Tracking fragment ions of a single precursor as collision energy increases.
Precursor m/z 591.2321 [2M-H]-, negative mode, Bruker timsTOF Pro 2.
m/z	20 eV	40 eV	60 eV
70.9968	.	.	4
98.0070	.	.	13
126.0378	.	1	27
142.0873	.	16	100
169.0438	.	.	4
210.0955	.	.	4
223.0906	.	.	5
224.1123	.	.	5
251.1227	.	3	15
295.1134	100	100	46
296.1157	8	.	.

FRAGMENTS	251.1227 C13H19N2OS-; 142.0873 C7H12NO2-; 126.0378 C6H8NS-; 98.0070 C4H4NS-
FORMULA	C14H20N2O3S
SMILES	Cc1ncsc1CCC(=O)N1CCC(CC(=O)O)CC1
NAME	2-{1-[3-(4-methyl-1,3-thiazol-5-yl)propanoyl]piperidin-4-yl}acetic acid
